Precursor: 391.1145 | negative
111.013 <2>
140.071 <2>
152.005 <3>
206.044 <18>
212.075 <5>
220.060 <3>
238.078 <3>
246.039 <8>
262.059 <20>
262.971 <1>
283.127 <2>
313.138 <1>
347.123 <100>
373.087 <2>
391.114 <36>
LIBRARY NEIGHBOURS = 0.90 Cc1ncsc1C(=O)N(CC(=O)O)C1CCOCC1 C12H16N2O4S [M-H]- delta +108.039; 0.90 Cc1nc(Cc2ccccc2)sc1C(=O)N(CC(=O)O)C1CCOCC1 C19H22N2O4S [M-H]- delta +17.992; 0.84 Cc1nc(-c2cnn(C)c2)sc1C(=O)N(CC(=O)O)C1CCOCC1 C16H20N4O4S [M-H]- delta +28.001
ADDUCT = [M-H]-
FORMULA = C19H21FN2O4S
FRAGMENTS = 347.123 C18H20FN2O2S-, 246.039 C13H9FNOS-, 238.078 C11H14N2O2S-, 206.044 C11H9FNS-
NEUTRAL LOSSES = CO2 (carbon dioxide) to 347.123
GROUPS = carboxylic acid; amide; benzene ring; thiazole; aryl fluoride
SMILES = Cc1nc(Cc2ccc(F)cc2)sc1C(=O)N(CC(=O)O)C1CCOCC1
INSTRUMENT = Bruker timsTOF Pro 2
COLLISION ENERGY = 20 eV
CCS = 204.6
